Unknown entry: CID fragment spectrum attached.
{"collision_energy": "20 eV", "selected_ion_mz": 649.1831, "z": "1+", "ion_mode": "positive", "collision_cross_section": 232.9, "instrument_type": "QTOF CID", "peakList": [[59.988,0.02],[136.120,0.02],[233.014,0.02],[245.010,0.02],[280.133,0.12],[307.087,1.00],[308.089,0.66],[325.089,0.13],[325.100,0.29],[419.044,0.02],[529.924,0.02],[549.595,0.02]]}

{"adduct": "[2M+H]+", "neutral_mass": "324.0892", "formula": "C13H16N4O4S", "groups": "amide, alcohol, sulfonamide, pyridine, imidazole", "smiles": "c1(C(=O)NCC(O)C2CC2)nc(S(N)(=O)=O)c2ccccn12"}
